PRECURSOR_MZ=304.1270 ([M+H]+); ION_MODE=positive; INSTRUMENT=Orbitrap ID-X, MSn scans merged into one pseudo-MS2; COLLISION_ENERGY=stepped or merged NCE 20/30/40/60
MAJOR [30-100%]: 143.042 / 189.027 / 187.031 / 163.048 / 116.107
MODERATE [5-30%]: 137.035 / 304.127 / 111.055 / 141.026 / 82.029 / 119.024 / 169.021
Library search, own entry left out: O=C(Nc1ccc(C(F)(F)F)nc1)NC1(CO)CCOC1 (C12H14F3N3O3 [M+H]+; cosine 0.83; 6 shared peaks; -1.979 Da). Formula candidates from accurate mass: C13H16F3N3O2 (+0.9 ppm), C15H20ClF2NO (-1.4 ppm), C11H21N5OS2 (+3.2 ppm), C9H18N7O3P (-3.8 ppm); 17 CHNOPSFCl formulas within 5 ppm. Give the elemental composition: C13H16F3N3O2. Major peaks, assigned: 189.027 C7H4F3N2O+; 163.048 C6H6F3N2+; 143.042 C6H5F2N2+; 141.026 C6H3F2N2+; 119.024 C6H3N2O+; 116.107 C6H14NO+; 111.055 C5H7N2O+; 82.029 C4H4NO+. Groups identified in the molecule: alcohol; urea; pyridine; trifluoromethyl. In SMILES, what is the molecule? C(=O)(Nc1ccc(C(F)(F)F)nc1)NC1(CO)CCCC1.
